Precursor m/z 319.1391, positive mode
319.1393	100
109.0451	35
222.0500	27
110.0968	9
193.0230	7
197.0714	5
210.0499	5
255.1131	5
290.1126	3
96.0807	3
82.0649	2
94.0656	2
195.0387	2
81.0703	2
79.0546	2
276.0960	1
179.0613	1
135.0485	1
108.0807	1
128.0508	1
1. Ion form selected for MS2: [M+H]+
2. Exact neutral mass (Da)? 318.1314
3. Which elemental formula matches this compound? C16H19FN4S
4. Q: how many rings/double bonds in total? 9
5. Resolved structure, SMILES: Fc1ccc(Cc2nnc(N3CCC4(CCNC4)C3)s2)cc1
6. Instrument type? Bruker timsTOF Pro 2
7. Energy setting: 20/40/60 eV combined
8. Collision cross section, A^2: 177.7
